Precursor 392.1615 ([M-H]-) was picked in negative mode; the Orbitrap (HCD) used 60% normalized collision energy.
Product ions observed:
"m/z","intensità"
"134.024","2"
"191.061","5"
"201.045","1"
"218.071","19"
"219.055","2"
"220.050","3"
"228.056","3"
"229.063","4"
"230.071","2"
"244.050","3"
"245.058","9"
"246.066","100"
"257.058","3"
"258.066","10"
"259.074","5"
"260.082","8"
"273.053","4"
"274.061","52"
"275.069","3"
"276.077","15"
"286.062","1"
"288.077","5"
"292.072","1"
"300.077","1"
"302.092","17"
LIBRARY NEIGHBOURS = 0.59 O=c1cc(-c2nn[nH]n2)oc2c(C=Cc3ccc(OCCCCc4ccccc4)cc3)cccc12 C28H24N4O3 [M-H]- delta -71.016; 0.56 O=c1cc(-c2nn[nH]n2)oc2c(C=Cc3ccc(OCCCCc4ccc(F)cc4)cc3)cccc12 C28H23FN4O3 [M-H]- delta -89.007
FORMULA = C22H23N3O4
CLASS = Benzodiazines
GROUPS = methoxy; aniline nitrogen; benzene ring; pyrimidine; alkyne
SMILES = C#Cc1cccc(Nc2ncnc3cc(OCCOC)c(OCCOC)cc23)c1
NAME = Erlotinib
